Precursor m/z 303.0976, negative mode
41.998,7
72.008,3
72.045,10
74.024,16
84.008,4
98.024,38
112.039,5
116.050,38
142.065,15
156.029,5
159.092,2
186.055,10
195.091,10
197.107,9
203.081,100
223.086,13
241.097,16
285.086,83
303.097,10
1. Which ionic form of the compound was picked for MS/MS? [M-H]-
2. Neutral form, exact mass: 304.1059
3. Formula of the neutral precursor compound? C15H16N2O5
4. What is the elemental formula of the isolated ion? C15H15N2O5-
5. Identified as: N-(3-carboxypropanoyl)tryptophan
6. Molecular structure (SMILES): O=C(O)CCC(=O)NC(Cc1c[nH]c2ccccc12)C(=O)O
7. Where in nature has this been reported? Glycine max
8. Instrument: Orbitrap ID-X
9. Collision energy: merged NCE 15/20/60
